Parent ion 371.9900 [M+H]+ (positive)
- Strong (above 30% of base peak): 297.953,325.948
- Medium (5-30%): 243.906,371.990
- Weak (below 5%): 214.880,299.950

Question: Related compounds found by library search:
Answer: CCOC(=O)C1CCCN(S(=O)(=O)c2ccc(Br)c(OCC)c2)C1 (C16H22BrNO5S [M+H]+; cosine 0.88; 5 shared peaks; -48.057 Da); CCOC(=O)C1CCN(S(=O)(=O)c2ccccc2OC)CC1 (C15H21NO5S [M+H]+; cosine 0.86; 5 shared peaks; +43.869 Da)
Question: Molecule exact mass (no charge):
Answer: 370.9820
Question: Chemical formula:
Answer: C12H15Cl2NO4S2
Question: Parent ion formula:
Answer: C12H16Cl2NO4S2+
Question: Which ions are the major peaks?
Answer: 325.948 C10H10Cl2NO3S2+; 297.953 C9H10Cl2NO2S2+; 243.906 C5H4Cl2NO2S2+; 214.880 C4HCl2O2S2+
Question: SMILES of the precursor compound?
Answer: C1CC(C(=O)OCC)CCN1S(=O)(=O)c1cc(Cl)sc1Cl
Question: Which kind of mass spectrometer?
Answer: Bruker timsTOF Pro 2
Question: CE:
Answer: 20 eV
Question: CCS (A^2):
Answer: 173.1
